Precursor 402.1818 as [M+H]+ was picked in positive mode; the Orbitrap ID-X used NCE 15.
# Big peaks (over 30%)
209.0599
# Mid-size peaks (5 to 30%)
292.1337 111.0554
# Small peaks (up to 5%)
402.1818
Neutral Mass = 401.1739
Candidate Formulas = C17H28F4NO3P (+0.6 ppm), C21H24FN3O4 (-1.4 ppm), C24H23N3O3 (+1.5 ppm), C14H29F2N5O2S2 (+3.6 ppm), C17H31F3NO2PS (-5.0 ppm); 53 CHNOPSFCl formulas within 5 ppm
Formula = C24H23N3O3
Smiles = Cc1nccc(OC2CCN(C(=O)c3ccccc3C(=O)c3ccccc3)CC2)n1
